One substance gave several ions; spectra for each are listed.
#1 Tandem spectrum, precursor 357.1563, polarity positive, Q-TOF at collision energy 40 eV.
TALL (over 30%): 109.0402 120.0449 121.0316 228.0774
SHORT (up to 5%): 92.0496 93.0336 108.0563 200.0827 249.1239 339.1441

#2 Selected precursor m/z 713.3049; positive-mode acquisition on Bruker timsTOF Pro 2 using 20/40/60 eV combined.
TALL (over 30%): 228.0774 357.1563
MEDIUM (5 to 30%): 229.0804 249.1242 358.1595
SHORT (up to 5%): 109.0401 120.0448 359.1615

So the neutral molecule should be 356.1490 from 357.1563 as [M+H]+, 356.1488 from 713.3049 as [2M+H]+.
Formula	C18H20N4O4
Fragments	from the [M+H]+ precursor, 249.1239 C13H17N2O3+, 228.0774 C12H10N3O2+, 120.0449 C7H6NO+, 109.0402 C5H5N2O+, 92.0496 C6H6N+
Smiles	Cc1cc(C(=O)Nc2ccc(C(=O)N3CCC(C(=O)O)CC3)cc2)n[nH]1
